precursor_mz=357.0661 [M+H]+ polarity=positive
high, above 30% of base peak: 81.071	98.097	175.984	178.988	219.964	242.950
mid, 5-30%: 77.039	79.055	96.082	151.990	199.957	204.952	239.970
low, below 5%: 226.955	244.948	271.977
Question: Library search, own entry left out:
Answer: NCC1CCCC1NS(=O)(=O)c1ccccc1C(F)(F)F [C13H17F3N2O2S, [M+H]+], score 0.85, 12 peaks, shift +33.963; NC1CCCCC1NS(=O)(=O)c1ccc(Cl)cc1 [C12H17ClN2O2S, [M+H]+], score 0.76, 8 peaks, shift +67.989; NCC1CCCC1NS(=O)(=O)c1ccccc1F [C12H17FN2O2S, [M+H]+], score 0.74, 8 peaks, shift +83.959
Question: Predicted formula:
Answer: C13H16ClF3N2O2S
Question: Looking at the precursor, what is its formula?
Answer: C13H17ClF3N2O2S+
Question: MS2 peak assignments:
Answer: 242.950 C7H3ClF3O2S+; 219.964 C7H4ClFNO2S+; 178.988 C7H3ClF3+; 98.097 C6H12N+; 81.071 C6H9+
Question: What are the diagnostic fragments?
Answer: 77.039 = phenyl
Question: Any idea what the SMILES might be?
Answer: NC1CCCCC1NS(=O)(=O)c1c(Cl)cccc1C(F)(F)F
Question: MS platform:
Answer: Bruker timsTOF Pro 2
Question: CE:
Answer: 40 eV
Question: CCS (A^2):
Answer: 167.9
